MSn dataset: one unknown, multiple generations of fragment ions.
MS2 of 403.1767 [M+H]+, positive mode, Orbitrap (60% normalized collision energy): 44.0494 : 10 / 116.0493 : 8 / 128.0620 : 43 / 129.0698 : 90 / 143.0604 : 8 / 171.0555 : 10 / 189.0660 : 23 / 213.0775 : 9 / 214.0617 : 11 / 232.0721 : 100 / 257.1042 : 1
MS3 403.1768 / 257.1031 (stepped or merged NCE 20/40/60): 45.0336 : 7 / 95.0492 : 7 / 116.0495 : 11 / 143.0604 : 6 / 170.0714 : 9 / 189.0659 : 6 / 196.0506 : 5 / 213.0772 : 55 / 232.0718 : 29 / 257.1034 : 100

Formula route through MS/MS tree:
C23H23N4O3+, minus C10H10O gives C13H13N4O2+
Best-fit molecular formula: C23H22N4O3
Output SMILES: NC(=O)c1cc(C(=O)N2CCOC3(CCc4ccccc43)C2)nn1-c1ccccc1
